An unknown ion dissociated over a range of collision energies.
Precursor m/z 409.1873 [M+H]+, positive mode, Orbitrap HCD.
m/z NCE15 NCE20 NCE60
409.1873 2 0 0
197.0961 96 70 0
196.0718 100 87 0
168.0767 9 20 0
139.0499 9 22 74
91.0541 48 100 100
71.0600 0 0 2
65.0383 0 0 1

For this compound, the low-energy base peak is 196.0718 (C8H10N3O3+) and the high-energy base peak is 91.0541 (C7H7+).
Formula	C22H24N4O4
Smiles	COc1nn(C)cc1C(=O)NCC(=O)NCc1ccc(OCc2ccccc2)cc1
